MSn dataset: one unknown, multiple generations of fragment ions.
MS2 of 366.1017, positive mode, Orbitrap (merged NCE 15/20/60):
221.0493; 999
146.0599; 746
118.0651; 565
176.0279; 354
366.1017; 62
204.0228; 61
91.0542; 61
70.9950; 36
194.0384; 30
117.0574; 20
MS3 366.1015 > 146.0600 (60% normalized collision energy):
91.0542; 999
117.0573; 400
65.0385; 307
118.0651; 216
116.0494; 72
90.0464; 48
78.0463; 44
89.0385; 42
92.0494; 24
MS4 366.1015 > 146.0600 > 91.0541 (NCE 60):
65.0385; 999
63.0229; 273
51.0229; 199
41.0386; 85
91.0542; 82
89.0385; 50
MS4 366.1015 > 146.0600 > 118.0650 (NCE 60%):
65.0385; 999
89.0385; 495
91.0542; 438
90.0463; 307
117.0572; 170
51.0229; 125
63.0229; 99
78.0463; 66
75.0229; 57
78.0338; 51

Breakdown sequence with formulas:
C18H16N5O2S+ -(C9H8N4OS)-> C9H8NO+ -(C2HNO)-> C7H7+
C18H16N5O2S+ -(C9H8N4OS)-> C9H8NO+ -(CO)-> C8H8N+
What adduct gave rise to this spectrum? [M+H]+
Composition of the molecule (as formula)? C18H15N5O2S
Structure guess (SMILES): O=C(Cc1csc(-c2ncccn2)n1)NCc1ccc2c(c1)CC(=O)N2
